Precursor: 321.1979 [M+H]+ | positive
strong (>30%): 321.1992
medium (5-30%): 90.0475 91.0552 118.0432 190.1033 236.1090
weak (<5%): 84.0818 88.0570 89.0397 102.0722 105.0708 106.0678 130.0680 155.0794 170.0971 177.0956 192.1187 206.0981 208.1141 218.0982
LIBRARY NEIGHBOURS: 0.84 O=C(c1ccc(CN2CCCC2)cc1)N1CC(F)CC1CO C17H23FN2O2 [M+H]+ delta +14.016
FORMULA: C18H25FN2O2
FRAGMENTS: 236.1090 C13H15FNO2+, 118.0432 C5H7FO2+, 91.0552 C4H8FO+
RDBE: 7
SMILES: C(c1ccc(C(=O)N2CC(F)CC2CO)cc1)N1CCCCC1
INSTRUMENT: Bruker timsTOF Pro 2
COLLISION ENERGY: 20/40/60 eV combined
CCS: 186.6
